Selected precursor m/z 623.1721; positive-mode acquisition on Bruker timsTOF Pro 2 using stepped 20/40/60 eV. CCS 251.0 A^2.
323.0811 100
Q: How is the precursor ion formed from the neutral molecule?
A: [2M+Na]+
Q: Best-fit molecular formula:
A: C16H13FN2O3
